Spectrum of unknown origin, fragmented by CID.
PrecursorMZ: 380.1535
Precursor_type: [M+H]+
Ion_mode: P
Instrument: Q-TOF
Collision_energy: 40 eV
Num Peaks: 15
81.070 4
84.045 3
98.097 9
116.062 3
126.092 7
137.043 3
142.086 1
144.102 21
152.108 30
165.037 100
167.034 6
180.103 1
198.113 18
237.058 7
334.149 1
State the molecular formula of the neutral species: C19H25NO5S. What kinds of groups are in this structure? carboxylic acid, amide, benzene ring, piperidine. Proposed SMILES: CC1(C(=O)O)CCN(C(=O)CCS(=O)(=O)c2ccc3c(c2)CCC3)CC1.
